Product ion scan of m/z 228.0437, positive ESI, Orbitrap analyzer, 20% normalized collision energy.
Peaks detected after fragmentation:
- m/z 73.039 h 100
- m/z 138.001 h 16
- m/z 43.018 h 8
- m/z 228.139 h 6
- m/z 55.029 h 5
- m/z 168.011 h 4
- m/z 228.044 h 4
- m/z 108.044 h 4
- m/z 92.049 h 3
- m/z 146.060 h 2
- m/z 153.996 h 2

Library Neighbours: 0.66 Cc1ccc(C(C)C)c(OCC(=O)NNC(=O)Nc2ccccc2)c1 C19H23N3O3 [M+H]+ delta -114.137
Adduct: [M+H]+
Neutral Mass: 227.0365
Candidate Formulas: C8H9N3O3S (-0.2 ppm), C7H11ClFNO4 (+1.6 ppm), C5H7F2N3O5 (+4.6 ppm); 11 CHNOPSFCl formulas within 5 ppm
Formula: C8H9N3O3S
Smiles: NNC(=O)CSc1ccccc1[N+](=O)[O-]
